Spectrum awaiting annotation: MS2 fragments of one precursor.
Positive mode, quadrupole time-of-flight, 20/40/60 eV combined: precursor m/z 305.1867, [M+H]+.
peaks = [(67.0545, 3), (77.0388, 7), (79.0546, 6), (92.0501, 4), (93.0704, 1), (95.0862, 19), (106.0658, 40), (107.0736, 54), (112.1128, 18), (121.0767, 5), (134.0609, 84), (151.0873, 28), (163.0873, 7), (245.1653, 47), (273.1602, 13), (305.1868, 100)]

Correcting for [M+H]+, the parent compound comes out at 305.1867 - 1.0073 = 304.1794 Da.
10 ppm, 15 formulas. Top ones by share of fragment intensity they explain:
C17H24N2O3 +2.4 ppm, 100%
C15H21FN6 -5.8 ppm, 61%
C11H25N6O2P +5.8 ppm, 73%
C10H21FN8O2 +7.5 ppm, 73%
C12H22F2N6O -9.5 ppm, 69%
Going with C17H24N2O3 here - most fragments fit it, +2.4 ppm off, RDBE 7.
Here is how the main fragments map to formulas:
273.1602 C16H21N2O2+, loss of methanol (CH4O)
245.1653 C15H21N2O+, loss of C2H4O2
151.0873 C8H11N2O+, loss of C9H14O2
134.0609 C8H8NO+, loss of C9H17NO2
112.1128 C7H14N+, loss of C10H11NO3
107.0736 C7H9N+, loss of C10H16NO3
106.0658 C7H8N+, loss of C10H17NO3
95.0862 C7H11+, loss of C10H14N2O3
77.0388 C6H5+, loss of C11H20N2O3
Annotated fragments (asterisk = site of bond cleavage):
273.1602 *C(=O)C1(CNC(=O)Cc2ccc(C)nc2)CCCCC1
245.1653 *C1(CNC(=O)Cc2ccc(C)nc2)CCCCC1
151.0873 *NC(=O)Cc1ccc(C)nc1
134.0609 *C(=O)Cc1ccc(C)nc1
All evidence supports C17H24N2O3 with the connectivity COC(=O)C1(CNC(=O)Cc2ccc(C)nc2)CCCCC1.
